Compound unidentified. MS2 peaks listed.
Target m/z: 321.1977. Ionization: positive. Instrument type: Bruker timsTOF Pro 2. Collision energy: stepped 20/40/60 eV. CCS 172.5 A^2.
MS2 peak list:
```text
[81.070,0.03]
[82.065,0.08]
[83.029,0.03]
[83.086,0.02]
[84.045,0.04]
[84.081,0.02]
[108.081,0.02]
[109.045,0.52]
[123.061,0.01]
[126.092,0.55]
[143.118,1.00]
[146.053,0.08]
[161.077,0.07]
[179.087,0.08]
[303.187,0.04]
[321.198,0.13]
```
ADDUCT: [M+H]+
FORMULA: C18H25FN2O2
GROUPS: amide, lactam, benzene ring, aryl fluoride
SMILES: CC(CC(=O)NCC1CC(=O)NC(C)C1)Cc1cccc(F)c1
